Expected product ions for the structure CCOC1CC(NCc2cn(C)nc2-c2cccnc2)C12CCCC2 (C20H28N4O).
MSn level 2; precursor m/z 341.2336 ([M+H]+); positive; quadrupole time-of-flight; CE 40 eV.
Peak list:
BIG PEAKS (> 30 %) | 172.087 [C10H10N3+]
MID-SIZE PEAKS (5–30 %) | 105.045 [C6H5N2+], 131.062, 143.061 [C9H7N2+], 145.076, 157.064, 174.103 [C10H12N3+]
SMALL PEAKS (≤ 5 %) | 68.050, 79.054 [C6H7+], 118.065 [C8H8N+], 155.061 [C10H7N2+], 156.066, 171.080
